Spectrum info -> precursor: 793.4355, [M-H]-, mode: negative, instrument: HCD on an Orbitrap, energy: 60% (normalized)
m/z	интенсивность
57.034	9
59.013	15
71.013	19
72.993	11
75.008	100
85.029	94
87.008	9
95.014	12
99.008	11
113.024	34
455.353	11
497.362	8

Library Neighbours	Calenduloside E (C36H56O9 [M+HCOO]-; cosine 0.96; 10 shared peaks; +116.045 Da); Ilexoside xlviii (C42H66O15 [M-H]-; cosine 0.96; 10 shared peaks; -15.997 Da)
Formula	C42H66O14
Fragments	113.024 C5H5O3-; 99.008 C4H3O3-; 95.014 C5H3O2-; 85.029 C4H5O2-; 75.008 C2H3O3-; 72.993 C2HO3-; 71.013 C3H3O2-; 59.013 C2H3O2-
Class	Terpene glycosides
Np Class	Terpenoids; Triterpenoids
Smiles	O=C(OC1OC(CO)C(O)C(O)C1O)C12CCC(C)(C)CC1C1=CCC3C4(C)CCC(OC5OC(C(=O)O)C(O)C(O)C5O)C(C)(C)C4CCC3(C)C1(C)CC2
Name	Wedelin
